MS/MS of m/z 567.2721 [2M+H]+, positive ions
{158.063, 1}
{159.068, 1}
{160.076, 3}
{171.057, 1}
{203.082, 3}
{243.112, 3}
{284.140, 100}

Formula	C16H17N3O2
Smiles	CCC(CC#N)NC(=O)c1cc(=O)c2ccccc2n1C
Instrument	Bruker timsTOF Pro 2
Collision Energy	20/40/60 eV combined
Ccs	230.4
